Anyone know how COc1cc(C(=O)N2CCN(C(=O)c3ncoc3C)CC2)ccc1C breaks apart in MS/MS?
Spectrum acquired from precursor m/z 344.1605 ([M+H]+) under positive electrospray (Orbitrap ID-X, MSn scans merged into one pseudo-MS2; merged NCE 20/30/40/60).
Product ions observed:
LARGE (over 30%) at m/z 149.0595, 91.0541.
MEDIUM (5 to 30%) at m/z 65.0385, 139.0752, 78.0463, 95.0490, 106.0412, 109.0646, 105.0334, 77.0385.
SMALL (up to 5%) at m/z 51.0229, 63.0229, 344.1599, 105.0446.
